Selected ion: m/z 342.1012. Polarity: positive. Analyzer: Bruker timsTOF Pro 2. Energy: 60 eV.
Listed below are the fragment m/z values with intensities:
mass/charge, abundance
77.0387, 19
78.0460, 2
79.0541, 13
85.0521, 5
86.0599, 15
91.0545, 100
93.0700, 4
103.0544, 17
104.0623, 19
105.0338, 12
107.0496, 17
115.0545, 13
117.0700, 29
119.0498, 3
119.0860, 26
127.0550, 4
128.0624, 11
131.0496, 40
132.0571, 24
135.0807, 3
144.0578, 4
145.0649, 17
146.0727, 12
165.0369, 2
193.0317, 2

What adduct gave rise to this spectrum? [M+H]+. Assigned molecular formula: C15H19NO6S. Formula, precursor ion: C15H20NO6S+. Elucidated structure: CC1(C)Cc2cccc(S(=O)(=O)N3CCOC(C(=O)O)C3)c2O1.
